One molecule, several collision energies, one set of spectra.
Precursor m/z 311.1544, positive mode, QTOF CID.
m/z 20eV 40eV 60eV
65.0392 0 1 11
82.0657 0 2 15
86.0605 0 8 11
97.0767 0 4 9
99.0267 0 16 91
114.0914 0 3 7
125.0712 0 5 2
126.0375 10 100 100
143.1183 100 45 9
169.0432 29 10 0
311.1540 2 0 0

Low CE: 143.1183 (C7H15N2O+) most intense. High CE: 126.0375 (C6H8NS+) most intense.
Q: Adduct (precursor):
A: [M+H]+
Q: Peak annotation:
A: 169.0432 C7H9N2OS+; 143.1183 C7H15N2O+; 126.0375 C6H8NS+; 86.0605 C4H8NO+; 82.0657 C5H8N+; 65.0392 C5H5+
Q: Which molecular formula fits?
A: C14H22N4O2S
Q: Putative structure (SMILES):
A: CCc1cnc(CNC(=O)N2CC3OCCN(C)C3C2)s1
